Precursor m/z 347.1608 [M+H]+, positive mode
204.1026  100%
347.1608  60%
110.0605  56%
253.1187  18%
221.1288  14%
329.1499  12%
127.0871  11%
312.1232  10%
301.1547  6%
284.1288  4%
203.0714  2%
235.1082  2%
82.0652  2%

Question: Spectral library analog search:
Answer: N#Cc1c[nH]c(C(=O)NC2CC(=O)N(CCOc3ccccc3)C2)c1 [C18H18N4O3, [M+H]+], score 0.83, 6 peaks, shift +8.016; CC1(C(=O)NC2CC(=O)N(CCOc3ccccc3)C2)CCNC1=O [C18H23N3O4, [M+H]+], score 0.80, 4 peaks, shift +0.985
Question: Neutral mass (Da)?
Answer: 346.1529
Question: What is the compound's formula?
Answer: C18H22N2O5
Question: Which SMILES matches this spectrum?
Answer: O=C(O)C1CCC1C(=O)NC1CC(=O)N(CCOc2ccccc2)C1
Question: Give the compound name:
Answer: 2-{[5-oxo-1-(2-phenoxyethyl)pyrrolidin-3-yl]carbamoyl}cyclobutane-1-carboxylic acid
Question: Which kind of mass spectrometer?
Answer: Bruker timsTOF Pro 2
Question: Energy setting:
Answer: 20 eV
Question: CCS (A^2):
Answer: 184.5
